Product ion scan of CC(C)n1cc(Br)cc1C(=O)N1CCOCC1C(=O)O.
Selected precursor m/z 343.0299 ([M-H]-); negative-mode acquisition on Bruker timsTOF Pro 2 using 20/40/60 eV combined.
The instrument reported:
strong (>30%): 143.9457 229.9831 343.0307
medium (5-30%): 78.9196 185.9930
